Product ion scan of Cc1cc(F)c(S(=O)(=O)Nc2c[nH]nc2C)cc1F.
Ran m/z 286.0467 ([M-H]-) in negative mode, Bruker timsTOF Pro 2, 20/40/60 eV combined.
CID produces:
# strong [>30%]
107.030 / 127.036 / 286.047
# medium [5-30%]
134.041 / 190.998 / 198.003 / 266.041
# weak [<5%]
174.072
